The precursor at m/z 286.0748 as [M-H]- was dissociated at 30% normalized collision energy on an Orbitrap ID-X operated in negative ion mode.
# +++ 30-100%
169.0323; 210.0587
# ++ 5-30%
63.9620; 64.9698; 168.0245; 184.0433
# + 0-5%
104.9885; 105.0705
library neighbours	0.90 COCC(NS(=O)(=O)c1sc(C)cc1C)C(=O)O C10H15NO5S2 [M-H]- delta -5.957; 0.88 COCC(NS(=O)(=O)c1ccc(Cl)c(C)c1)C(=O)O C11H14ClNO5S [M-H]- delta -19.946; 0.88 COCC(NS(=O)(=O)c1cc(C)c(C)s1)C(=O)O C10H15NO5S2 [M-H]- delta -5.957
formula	C12H17NO5S
smiles	c1cc(C)cc(C)c1S(=O)(=O)NC(COC)C(=O)O
